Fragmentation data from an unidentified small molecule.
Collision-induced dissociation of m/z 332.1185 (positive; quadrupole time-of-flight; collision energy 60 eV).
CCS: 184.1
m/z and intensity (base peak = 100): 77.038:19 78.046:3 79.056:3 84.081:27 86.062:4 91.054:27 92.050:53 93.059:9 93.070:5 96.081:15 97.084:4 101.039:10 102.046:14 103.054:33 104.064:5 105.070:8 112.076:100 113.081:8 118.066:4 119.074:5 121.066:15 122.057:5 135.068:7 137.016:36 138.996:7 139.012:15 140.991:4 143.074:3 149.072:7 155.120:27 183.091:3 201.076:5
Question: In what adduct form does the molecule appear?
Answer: [M+H]+
Question: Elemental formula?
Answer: C15H17N5O2S
Question: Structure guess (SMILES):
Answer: Cc1cc(CNc2ccc3nnc(C)n3n2)ccc1S(C)(=O)=O
